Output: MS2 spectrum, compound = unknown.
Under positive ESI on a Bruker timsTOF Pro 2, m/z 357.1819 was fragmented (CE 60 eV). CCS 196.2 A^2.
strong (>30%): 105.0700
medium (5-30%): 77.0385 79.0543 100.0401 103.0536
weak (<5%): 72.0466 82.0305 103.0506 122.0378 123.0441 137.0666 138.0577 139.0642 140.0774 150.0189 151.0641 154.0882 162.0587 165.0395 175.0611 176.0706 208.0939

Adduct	[M+H]+
Neutral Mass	356.1736
Precursor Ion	C20H25N2O4+
Formula	C20H24N2O4
Smiles	COc1ccc(OC)c(NC(=O)CCC(=O)NC(C)c2ccccc2)c1
